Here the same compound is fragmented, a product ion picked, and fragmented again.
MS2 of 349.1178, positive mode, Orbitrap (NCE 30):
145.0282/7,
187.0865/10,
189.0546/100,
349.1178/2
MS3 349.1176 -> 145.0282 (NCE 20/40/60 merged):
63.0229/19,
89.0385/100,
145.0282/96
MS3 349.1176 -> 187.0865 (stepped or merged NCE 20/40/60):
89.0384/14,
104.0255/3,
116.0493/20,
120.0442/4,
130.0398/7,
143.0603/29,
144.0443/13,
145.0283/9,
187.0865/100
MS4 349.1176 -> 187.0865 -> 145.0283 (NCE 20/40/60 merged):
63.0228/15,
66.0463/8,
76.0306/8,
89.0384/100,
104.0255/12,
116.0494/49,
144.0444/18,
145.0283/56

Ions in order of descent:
C20H17N2O4+ -(C11H12N2O2)-> C9H5O2+
C20H17N2O4+ -(C9H6O3)-> C11H11N2O+
Note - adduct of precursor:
[M+H]+
Formula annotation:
C20H16N2O4
Tentative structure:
Cc1nc2ccccc2c(=O)n1CCOC(=O)c1cc2ccccc2o1
Common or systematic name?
2-(2-methyl-4-oxo-3(4H)-quinazolinyl)ethyl 1-benzofuran-2-carboxylate
